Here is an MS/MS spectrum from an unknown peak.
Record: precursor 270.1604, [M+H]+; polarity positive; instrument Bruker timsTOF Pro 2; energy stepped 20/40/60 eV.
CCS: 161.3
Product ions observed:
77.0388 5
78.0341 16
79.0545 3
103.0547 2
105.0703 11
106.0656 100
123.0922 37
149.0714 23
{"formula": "C16H19N3O", "smiles": "c1ccnc(C(C)NC(=O)NC(C)c2ccccc2)c1", "name": "1-(1-phenylethyl)-3-[1-(pyridin-2-yl)ethyl]urea"}
